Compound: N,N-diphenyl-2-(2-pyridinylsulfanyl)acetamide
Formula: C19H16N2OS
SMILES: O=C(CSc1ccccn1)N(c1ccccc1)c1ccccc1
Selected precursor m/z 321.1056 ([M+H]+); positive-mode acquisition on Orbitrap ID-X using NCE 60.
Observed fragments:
{96.0441, 11%} / {124.0213, 100%} / {152.0164, 10%}
